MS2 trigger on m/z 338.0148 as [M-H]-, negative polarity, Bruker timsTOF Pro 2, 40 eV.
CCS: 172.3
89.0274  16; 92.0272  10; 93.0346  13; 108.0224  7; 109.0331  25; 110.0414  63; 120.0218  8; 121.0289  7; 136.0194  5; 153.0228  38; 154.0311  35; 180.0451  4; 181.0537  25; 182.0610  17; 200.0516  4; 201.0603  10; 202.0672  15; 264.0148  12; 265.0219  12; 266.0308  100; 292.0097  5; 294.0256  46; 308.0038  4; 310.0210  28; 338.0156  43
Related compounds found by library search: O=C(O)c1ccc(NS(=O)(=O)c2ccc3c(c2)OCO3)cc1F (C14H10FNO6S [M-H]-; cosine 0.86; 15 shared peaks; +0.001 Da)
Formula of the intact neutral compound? C14H10FNO6S
Annotated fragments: 294.0256 C13H9FNO4S-; 266.0308 C12H9FNO3S-; 110.0414 C6H5FN-
Which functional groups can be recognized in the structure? carboxylic acid; aniline nitrogen; sulfonamide; benzene ring; aryl fluoride
Top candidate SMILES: O=C(O)c1ccc(NS(=O)(=O)c2ccc3c(c2)OCO3)c(F)c1
Structure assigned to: 4-(1,3-dioxaindane-5-sulfonamido)-3-fluorobenzoic acid
